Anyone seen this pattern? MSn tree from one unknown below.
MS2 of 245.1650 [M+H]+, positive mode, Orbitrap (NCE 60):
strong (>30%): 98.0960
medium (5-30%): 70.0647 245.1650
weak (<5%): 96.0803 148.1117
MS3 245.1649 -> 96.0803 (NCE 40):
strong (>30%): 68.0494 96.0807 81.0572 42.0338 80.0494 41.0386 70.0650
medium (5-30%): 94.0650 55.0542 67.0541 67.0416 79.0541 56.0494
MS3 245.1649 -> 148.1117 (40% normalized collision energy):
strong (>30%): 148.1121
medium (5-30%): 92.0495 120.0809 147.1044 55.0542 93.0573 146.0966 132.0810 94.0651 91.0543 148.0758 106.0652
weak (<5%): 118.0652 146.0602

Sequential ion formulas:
C15H21N2O+ -(C9H11NO)-> C6H10N+
C15H21N2O+ -(C5H7NO)-> C10H14N+
1. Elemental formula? C15H20N2O
2. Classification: Alkaloids and derivatives / Lupin alkaloids
3. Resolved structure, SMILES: O=c1cccc2n1CC1CC2CN2CCCCC12
4. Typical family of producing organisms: Fabaceae
